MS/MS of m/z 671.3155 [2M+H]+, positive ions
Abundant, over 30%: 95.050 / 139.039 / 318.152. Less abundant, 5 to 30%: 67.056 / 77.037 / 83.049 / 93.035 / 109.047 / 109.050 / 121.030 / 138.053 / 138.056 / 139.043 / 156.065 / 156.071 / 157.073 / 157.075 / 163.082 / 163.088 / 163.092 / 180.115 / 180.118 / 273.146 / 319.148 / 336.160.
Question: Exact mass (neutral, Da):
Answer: 335.1533
Question: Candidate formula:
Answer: C18H22FNO4
Question: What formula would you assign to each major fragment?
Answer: 163.092 C11H12F+, 156.065 C7H10NO3+, 139.039 C7H7O3+, 138.053 C7H8NO2+, 83.049 C5H7O+
Question: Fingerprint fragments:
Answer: 77.037 = phenyl
Question: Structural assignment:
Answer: c1(F)cccc(C2CCC(NC(=O)C3=CC(O)C(O)C(O)C3)C2)c1
Question: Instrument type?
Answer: Bruker timsTOF Pro 2
Question: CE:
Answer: 60 eV
Question: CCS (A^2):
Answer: 247.8
